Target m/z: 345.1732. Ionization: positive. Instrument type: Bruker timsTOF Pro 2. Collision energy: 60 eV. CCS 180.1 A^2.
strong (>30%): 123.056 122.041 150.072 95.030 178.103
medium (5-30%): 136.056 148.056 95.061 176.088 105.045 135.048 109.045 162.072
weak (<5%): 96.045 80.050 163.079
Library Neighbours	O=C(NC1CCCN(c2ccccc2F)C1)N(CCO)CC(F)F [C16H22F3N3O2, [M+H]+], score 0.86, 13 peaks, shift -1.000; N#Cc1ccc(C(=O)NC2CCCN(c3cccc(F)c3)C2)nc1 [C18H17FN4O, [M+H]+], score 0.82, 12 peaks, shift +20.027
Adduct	[M+H]+
Candidate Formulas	C15H30F2O2S2 (+1.1 ppm), C18H21FN4O2 (+3.1 ppm), C17H25FO6 (+7.0 ppm), C14H30Cl2N2O3 (+7.5 ppm), C15H22F6N2 (-8.1 ppm); 52 CHNOPSFCl formulas within 10 ppm
Formula	C18H21FN4O2
Fragments	178.103 C11H13FN+, 150.072 C9H9FN+, 148.056 C9H7FN+, 136.056 C8H7FN+, 123.056 C6H7N2O+, 122.041 C7H5FN+, 95.061 C5H7N2+, 95.030 C6H4F+
Diagnostic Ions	109.045 = fluorobenzyl
Groups	amide; aniline nitrogen; benzene ring; piperidine; aryl fluoride
Smiles	c1cc(C)nn(CC(=O)NC2CCCN(c3cccc(F)c3)C2)c1=O
